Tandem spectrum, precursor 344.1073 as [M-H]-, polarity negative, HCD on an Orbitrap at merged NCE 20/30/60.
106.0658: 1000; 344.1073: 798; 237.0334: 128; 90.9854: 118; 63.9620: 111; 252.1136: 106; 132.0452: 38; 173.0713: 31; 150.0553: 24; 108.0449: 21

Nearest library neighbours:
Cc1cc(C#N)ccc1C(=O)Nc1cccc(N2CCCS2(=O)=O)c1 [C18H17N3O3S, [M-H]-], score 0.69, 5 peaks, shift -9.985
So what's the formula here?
C17H19N3O3S
Which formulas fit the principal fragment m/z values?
237.0334 C10H9N2O3S-; 106.0658 C7H8N-; 90.9854 C2H3O2S-
m/z 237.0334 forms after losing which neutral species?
C7H9N
List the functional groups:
amide; aniline nitrogen; sulfonamide; benzene ring; pyridine
Structure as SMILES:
Cc1ccc(CC(=O)Nc2cccc(N3CCCS3(=O)=O)c2)cn1
